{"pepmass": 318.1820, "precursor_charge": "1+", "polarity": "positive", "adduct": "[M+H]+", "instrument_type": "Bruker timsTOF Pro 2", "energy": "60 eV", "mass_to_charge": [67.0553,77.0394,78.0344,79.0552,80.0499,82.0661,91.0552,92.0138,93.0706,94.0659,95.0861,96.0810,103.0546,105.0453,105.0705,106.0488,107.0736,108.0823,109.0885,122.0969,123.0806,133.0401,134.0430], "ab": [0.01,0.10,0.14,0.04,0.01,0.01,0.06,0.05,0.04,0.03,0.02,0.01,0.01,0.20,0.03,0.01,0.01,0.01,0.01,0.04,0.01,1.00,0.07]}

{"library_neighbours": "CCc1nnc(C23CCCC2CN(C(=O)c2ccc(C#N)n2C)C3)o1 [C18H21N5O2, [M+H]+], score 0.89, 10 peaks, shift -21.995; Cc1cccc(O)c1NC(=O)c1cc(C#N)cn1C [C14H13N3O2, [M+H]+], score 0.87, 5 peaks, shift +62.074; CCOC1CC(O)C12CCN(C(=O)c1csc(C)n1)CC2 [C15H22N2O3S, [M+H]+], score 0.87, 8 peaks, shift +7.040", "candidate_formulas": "C10H23N9OS (+0.3 ppm), C17H23N3O3 (+2.5 ppm), C15H20FN7 (-5.4 ppm); 22 CHNOPSFCl formulas within 10 ppm", "formula": "C17H23N3O3", "smiles": "CCOC1CC(NC(=O)c2cc(C#N)[nH]c2C)C12CCOCC2"}
